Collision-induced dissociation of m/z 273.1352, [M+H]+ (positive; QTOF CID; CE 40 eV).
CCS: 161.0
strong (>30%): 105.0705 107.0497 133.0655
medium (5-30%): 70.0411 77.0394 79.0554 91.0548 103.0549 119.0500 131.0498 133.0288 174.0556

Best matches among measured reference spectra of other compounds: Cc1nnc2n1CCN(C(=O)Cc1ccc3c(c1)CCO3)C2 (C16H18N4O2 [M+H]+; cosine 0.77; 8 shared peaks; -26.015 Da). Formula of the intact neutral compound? C14H16N4O2. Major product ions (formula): 133.0655 C9H9O+, 107.0497 C7H7O+, 105.0705 C8H9+. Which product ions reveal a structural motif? 91.0548 = benzyl/tropylium, 77.0394 = phenyl. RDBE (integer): 9. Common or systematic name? N-[(2,3-dihydro-1-benzofuran-2-yl)methyl]-1-ethyl-1H-1,2,3-triazole-5-carboxamide. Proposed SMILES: n1ncc(C(=O)NCC2Cc3ccccc3O2)n1CC.
